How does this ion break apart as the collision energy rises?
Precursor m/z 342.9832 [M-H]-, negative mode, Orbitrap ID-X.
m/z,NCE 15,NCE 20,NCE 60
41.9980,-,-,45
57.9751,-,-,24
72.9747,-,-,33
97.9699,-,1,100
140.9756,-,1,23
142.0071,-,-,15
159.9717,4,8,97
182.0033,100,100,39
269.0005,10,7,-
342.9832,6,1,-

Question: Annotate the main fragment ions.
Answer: 182.0033 C6H4N3O2S-; 72.9747 C2HOS-; 57.9751 CNS-; 41.9980 CNO-
Question: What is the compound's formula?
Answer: C12H10Cl2N4O2S
Question: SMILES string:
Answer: Cc1n[nH]c(SCC(=O)Nc2c(Cl)cccc2Cl)nc1=O
